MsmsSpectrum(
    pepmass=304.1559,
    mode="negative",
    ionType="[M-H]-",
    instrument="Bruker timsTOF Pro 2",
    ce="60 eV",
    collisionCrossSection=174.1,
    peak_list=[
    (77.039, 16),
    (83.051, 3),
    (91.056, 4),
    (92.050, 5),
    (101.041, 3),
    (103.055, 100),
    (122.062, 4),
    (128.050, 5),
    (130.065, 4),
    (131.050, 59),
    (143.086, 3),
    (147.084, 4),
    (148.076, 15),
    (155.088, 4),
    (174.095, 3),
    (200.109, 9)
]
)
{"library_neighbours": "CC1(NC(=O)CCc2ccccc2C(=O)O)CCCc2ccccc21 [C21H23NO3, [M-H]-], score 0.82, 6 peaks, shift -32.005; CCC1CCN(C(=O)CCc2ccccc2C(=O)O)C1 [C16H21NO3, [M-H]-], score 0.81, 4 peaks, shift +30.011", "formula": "C17H23NO4", "fragments": "200.109 C13H14NO-, 148.076 C9H10NO-, 131.050 C9H7O-, 128.050 C9H6N-, 122.062 C7H8NO-, 103.055 C8H7-, 92.050 C6H6N-, 77.039 C6H5-", "smiles": "COC1CCCCC1NC(=O)CCc1ccccc1C(=O)O"}
